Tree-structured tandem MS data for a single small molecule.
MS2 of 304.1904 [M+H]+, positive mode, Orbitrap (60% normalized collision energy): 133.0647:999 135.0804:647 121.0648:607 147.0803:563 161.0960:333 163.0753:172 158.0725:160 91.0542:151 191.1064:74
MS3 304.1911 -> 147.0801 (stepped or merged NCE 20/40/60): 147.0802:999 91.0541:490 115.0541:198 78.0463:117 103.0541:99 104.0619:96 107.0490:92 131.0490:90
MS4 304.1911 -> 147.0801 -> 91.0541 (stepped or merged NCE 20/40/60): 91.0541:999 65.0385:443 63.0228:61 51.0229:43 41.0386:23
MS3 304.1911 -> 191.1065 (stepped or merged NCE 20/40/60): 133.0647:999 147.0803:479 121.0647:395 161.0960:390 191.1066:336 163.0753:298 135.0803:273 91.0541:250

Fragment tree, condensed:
C18H26NO3+ -(C8H15NO2)-> C10H11O+ -(C3H4O)-> C7H7+
C18H26NO3+ -(C6H11NO)-> C12H15O2+
FORMULA	C18H25NO3
SMILES	COc1ccc(C2(C(=O)N3CCCCC3)CCOCC2)cc1
